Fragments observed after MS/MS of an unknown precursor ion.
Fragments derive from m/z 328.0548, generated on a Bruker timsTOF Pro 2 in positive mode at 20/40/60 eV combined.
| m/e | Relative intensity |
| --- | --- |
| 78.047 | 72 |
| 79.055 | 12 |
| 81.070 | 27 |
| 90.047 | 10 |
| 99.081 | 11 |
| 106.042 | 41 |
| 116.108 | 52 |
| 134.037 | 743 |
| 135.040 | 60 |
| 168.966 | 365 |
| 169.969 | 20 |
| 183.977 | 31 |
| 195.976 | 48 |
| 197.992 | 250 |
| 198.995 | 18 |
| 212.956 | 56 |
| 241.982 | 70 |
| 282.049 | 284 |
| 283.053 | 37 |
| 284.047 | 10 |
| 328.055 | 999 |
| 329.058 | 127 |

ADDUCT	[M+H]+
FORMULA	C14H18BrNO3
SMILES	O=C(O)C(NCC1CCCOC1)c1ccccc1Br
